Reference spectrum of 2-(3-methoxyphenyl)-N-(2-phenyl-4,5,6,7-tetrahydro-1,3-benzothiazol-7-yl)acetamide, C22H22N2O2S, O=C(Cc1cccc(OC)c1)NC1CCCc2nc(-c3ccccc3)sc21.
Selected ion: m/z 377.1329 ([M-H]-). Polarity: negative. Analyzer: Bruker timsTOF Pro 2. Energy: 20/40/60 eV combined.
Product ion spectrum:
106.0424   95%;
121.0664   100%;
227.0644   13%;
255.0581   8%;
377.1341   55%
CCS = 193.7
